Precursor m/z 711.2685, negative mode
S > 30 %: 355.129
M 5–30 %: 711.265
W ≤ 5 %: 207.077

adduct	[2M-H]-
formula	C19H20N2O5
groups	carboxylic acid; amide; lactam; benzene ring; furan
name	5-[({1-[(4-methylphenyl)methyl]-5-oxopyrrolidin-3-yl}formamido)methyl]furan-2-carboxylic acid
smiles	OC(=O)c1ccc(CNC(=O)C2CC(=O)N(Cc3ccc(C)cc3)C2)o1
instrument	Bruker timsTOF Pro 2
collision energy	20 eV
ccs	252.8
